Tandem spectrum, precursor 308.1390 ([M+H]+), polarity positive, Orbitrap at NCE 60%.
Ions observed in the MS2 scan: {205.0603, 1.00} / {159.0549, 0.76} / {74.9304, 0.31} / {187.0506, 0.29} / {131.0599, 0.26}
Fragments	187.0506 C10H7N2O2+, 159.0549 C9H7N2O+, 131.0599 C8H7N2+
Formula	C18H17N3O2
Rdbe	12
Groups	amide; benzene ring; pyridine
Smiles	O=C(Nc1ccc(C)c(C)c1)c1c[nH]c2nc(C)ccc2c1=O
Name	N-(3,4-dimethylphenyl)-7-methyl-4-oxo-1,4-dihydro-1,8-naphthyridine-3-carboxamide
